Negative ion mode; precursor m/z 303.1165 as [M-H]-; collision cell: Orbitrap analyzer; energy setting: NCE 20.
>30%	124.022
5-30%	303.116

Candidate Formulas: C14H22FO4P (-0.6 ppm), C16H20N2O2S (-2.5 ppm), C16H17F5 (-4.2 ppm), C7H19F2N6O3P (+4.4 ppm), C12H23ClF2O4 (-5.0 ppm); 24 CHNOPSFCl formulas within 5 ppm
Formula: C16H20N2O2S
Precursor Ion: C16H19N2O2S-
Rdbe: 8
Groups: amide; lactam; thioether; benzene ring
Smiles: O=C(CC1Sc2ccccc2NC1=O)NC1CCCCC1
